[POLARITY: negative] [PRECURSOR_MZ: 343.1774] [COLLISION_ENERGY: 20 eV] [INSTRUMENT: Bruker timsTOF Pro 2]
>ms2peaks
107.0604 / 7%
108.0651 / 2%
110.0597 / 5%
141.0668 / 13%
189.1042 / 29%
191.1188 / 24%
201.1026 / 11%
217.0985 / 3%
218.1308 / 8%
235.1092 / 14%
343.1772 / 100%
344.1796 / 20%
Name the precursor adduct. [M-H]-. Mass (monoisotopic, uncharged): 344.1848. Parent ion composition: C18H23N4O3-. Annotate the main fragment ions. 235.1092 C12H15N2O3-, 218.1308 C12H16N3O-, 201.1026 C12H13N2O-, 191.1188 C11H15N2O-, 189.1042 C11H13N2O-, 141.0668 C6H9N2O2-, 110.0597 C6H8NO-, 107.0604 C6H7N2-. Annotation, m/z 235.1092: C12H15N2O3-. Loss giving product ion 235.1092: C6H8N2. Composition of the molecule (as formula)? C18H24N4O3. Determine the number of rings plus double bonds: 9. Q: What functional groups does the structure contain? amide, lactam, pyridine, piperidine. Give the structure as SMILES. n1c(C)cccc1NC(=O)C1CCCN(C(=O)C2CCCC(=O)N2)C1. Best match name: N-(6-methylpyridin-2-yl)-1-[(2R)-6-oxopiperidine-2-carbonyl]piperidine-3-carboxamide.
